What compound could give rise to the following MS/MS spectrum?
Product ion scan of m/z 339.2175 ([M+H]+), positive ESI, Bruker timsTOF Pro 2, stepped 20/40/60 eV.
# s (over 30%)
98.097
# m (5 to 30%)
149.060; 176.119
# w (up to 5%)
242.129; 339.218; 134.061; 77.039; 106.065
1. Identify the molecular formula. C20H26N4O
2. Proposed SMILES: NC(=O)c1ccc(CN(Cc2ccccn2)C2CCCNCC2)cc1
